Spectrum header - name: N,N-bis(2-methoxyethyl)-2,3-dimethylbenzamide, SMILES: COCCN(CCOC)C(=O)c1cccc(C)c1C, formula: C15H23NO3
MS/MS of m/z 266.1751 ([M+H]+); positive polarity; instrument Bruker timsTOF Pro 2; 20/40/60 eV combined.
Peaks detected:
77.0390:16 79.0546:14 103.0551:11 105.0706:54 133.0658:100 234.1498:10
Collision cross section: 158.8
